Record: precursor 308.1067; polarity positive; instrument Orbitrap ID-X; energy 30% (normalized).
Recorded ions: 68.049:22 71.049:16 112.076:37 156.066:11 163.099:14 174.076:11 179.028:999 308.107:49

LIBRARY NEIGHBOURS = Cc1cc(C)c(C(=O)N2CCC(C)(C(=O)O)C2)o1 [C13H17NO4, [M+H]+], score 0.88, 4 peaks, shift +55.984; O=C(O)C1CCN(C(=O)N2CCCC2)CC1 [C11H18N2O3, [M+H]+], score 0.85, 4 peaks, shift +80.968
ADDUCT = [M+H]+
FORMULA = C14H17N3O3S
FRAGMENTS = 179.028 C8H7N2OS+; 112.076 C6H10NO+
SMILES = Cc1nn(C)c2sc(C(=O)N3CCC(CC(=O)O)C3)cc12
